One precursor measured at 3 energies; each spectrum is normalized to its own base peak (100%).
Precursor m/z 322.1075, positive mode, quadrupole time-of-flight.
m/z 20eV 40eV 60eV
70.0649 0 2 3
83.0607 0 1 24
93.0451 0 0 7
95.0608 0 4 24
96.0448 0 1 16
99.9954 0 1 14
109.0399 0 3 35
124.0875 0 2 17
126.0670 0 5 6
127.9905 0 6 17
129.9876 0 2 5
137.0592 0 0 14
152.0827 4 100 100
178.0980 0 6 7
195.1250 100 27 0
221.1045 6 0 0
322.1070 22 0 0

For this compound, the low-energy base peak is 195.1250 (C9H15N4O+) and the high-energy base peak is 152.0827 (C7H10N3O+).
1. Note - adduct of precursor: [M+H]+
2. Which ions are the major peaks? 195.1250 C9H15N4O+, 152.0827 C7H10N3O+, 127.9905 C5H3ClNO+, 124.0875 C6H10N3+, 109.0399 C5H5N2O+, 99.9954 C4H3ClN+, 96.0448 C5H6NO+, 95.0608 C5H7N2+
3. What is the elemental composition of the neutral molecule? C14H16ClN5O2
4. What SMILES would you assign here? COc1ccnc(N2CCN(C(=O)c3cc(Cl)c[nH]3)CC2)n1
